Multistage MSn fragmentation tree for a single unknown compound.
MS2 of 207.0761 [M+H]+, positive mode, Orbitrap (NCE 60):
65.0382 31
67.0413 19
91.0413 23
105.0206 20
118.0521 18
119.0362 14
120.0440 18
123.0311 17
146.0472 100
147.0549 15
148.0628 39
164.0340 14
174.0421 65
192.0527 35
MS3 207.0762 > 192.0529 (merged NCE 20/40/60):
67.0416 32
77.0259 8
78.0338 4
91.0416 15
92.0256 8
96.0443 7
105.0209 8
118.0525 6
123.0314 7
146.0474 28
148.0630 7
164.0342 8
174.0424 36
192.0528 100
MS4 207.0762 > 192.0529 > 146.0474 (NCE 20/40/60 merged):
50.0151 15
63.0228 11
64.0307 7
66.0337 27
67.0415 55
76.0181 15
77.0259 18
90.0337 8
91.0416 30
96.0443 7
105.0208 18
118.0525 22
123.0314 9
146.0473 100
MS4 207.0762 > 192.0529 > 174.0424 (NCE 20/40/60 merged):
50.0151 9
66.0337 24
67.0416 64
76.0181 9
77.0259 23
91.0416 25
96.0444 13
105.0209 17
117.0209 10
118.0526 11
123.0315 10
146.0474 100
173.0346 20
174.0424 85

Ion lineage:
C10H11N2O3+ -(CH3)-> C9H8N2O3+ -(CH2O2)-> C8H6N2O+
C10H11N2O3+ -(CH3)-> C9H8N2O3+ -(H2O)-> C9H6N2O2+
Q: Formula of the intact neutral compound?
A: C10H10N2O3
Q: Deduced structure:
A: CN(C)c1nc2cccc(C(=O)O)c2o1
